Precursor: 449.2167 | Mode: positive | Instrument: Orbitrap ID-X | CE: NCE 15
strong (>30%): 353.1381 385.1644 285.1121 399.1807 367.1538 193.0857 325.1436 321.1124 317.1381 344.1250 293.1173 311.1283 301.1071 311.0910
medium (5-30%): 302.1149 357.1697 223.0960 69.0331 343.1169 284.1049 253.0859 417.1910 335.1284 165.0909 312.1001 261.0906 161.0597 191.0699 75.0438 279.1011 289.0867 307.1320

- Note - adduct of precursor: [M+H]+
- Mass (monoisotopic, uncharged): 448.2097
- Anyone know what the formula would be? C24H32O8
- Annotated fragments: 399.1807 C23H27O6+; 385.1644 C22H25O6+; 367.1538 C22H23O5+; 353.1381 C21H21O5+; 285.1121 C17H17O4+
- Rings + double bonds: 9
- What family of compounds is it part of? Organic oxygen compounds > Organooxygen compounds
- Structure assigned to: Asatone
- 2D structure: C=CCC1=CC2(OC)C(=O)C(OC)(OC)C1C1C(OC)(OC)C(=O)C(OC)=CC12CC=C
- Genus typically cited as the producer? Asarum
